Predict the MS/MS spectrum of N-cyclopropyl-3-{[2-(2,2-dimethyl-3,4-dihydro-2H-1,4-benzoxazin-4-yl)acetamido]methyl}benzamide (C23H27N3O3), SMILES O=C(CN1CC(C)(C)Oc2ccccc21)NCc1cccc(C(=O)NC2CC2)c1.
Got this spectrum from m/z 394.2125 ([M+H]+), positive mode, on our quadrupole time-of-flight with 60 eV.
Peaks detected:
masses <- c(93.034, 120.045, 134.061, 146.061, 148.077, 160.076, 161.084, 176.108)
heights <- c(10, 100, 16, 10, 41, 11, 13, 71)
annotation <- c("C6H5O+", "C7H6NO+", "C8H8NO+", "C9H8NO+", "C9H10NO+", "C10H10NO+", "C10H11NO+", "C11H14NO+")
Collision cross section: 196.1
